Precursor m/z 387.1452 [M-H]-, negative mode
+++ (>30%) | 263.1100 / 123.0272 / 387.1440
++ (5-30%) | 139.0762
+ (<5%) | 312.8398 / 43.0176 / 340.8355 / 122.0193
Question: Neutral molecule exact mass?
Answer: 388.1531
Question: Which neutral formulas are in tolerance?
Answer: C22H28O2S2 (-1.5 ppm), C15H25FN6OS2 (+2.4 ppm), C15H25F4N2O3P (-3.6 ppm), C15H26ClN6O2P (-4.8 ppm); 59 CHNOPSFCl formulas within 5 ppm
Question: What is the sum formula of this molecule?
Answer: C22H28O2S2
Question: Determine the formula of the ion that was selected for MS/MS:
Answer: C22H27O2S2-
Question: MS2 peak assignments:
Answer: 263.1100 C15H19O2S-; 139.0762 C8H11O2-; 123.0272 C7H7S-
Question: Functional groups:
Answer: carboxylic acid; thioether; benzene ring
Question: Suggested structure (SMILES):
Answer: O=C(O)CCCCC(CCSCc1ccccc1)SCc1ccccc1
Question: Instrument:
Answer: Orbitrap ID-X
Question: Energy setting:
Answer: 20% (normalized)
